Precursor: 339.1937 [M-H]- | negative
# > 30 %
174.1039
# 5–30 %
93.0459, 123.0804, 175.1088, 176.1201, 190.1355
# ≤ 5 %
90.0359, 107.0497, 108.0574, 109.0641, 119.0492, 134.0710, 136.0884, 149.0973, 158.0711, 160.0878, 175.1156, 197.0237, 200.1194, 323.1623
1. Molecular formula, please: C18H24N6O
2. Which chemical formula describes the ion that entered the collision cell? C18H23N6O-
3. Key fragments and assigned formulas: 190.1355 C11H16N3-; 176.1201 C10H14N3-; 174.1039 C10H12N3-; 123.0804 C8H11O-; 93.0459 C5H5N2-
4. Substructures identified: amide, pyrrolidine, pyrimidine
5. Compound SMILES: Cc1ncncc1C(=O)N1CC(c2nc(C(C)C)n[nH]2)C(C2CC2)C1
6. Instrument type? Bruker timsTOF Pro 2
7. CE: 60 eV
8. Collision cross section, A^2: 196.6
